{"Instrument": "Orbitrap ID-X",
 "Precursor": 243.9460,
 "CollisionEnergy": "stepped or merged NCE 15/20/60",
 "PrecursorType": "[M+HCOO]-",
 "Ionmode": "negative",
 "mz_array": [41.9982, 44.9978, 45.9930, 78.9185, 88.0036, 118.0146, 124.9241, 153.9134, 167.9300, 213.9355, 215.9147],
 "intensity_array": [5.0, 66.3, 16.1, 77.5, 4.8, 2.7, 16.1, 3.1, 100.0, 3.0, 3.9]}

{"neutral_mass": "198.9480", "precursor_ion": "C4H7BrNO6-", "fragments": "167.9300 C2H3BrNO3-; 78.9185 Br-; 45.9930 NO2-", "diagnostic_ions": "78.9185 = bromide", "formula": "C3H6BrNO4", "rdbe": "1", "class": "Organic nitro compounds", "groups": "alcohol; nitro", "name": "bronopol", "smiles": "O=[N+]([O-])C(Br)(CO)CO"}
